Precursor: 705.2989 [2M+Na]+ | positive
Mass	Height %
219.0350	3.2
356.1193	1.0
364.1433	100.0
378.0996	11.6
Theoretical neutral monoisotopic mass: 341.1540. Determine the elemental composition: C19H20FN3O2. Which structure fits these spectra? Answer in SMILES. O=C(CNC(=O)NC1CC1c1cccc(F)c1)NCc1ccccc1. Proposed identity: N-benzyl-2-({[2-(3-fluorophenyl)cyclopropyl]carbamoyl}amino)acetamide. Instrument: Bruker timsTOF Pro 2. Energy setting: 20/40/60 eV combined. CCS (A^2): 261.0.
